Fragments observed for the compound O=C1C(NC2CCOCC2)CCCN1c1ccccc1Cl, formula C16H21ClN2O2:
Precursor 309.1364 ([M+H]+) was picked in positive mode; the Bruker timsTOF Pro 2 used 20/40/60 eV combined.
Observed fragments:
70.0653 15
82.0652 15
138.0111 15
154.1233 42
178.0422 10
180.0581 100
209.0758 10
225.0795 24
237.0795 29
309.1371 80
CCS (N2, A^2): 173.3
